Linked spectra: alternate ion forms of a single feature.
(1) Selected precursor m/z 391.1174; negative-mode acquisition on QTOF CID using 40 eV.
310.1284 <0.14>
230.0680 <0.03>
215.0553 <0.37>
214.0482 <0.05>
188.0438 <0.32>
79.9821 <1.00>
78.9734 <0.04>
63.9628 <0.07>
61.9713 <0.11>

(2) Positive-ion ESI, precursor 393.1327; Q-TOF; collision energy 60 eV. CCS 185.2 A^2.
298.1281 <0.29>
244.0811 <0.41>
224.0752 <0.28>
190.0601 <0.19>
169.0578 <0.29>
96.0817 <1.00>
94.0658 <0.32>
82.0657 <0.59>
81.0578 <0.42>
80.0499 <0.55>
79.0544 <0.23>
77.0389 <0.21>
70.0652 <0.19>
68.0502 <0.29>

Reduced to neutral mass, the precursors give 392.1247 from 391.1174 as [M-H]-, 392.1254 from 393.1327 as [M+H]+.
Q: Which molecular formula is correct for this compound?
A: C14H19F3N6O2S
Q: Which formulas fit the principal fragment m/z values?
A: from the [M+H]+ precursor, 244.0811 C9H9F3N5+, 96.0817 C6H10N+, 82.0657 C5H8N+, 80.0499 C5H6N+, 68.0502 C4H6N+
Q: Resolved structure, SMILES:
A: Cc1c(N2CCC(CS(N)(=O)=O)CC2)nn2c(C(F)(F)F)nnc2c1C
